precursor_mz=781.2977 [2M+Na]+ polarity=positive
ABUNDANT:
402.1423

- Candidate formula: C21H21N3O4
- Precursor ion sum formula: C42H42N6NaO8+
- Instrument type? Bruker timsTOF Pro 2
- Energy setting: 20 eV
- Collision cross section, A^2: 264.6
